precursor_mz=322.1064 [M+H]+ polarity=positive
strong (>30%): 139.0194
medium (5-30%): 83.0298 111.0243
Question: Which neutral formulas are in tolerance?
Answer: C14H15F4NO3 (+1.0 ppm), C9H19ClF3N5S (-3.3 ppm), C8H20FN3O7S (-4.6 ppm), C7H12F5N7O2 (+5.8 ppm), C10H11F4N7O (+9.4 ppm); 60 CHNOPSFCl formulas within 10 ppm
Question: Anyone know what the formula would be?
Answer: C14H15F4NO3
Question: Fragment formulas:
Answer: 139.0194 C7H4FO2+; 111.0243 C6H4FO+
Question: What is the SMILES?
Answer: COC1(C(F)(F)F)CCCN(C(=O)c2cccc(O)c2F)C1
Question: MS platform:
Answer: Bruker timsTOF Pro 2
Question: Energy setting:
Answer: 40 eV
Question: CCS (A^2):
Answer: 162.5
